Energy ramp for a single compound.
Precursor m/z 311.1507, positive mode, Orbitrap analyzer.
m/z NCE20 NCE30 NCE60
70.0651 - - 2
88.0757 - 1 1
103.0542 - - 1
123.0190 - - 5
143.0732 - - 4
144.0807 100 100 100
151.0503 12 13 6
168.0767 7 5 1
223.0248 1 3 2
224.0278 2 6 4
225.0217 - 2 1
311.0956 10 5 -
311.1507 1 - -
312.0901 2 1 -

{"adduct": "[M+H]+", "fragments": "151.0503 C7H7N2O2+; 144.0807 C10H10N+", "formula": "C17H18N4O2", "smiles": "N(Cc1ccc2[nH]c(C)cc2c1)C(=O)c1cnn2c1OCCC2"}
